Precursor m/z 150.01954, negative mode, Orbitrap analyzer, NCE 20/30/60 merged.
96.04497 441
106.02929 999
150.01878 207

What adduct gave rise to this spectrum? [M-H]-
Mass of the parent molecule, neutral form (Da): 151.0269
Which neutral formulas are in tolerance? C5H7F2NS (+0.6 ppm), C7H5NO3 (-0.8 ppm)
Provide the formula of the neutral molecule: C7H5NO3
Ion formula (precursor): C7H4NO3-
Major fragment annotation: 106.02929 C6H4NO-
Unsaturation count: 6
Resolved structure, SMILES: O=C(O)c1cc2occc2[nH]1
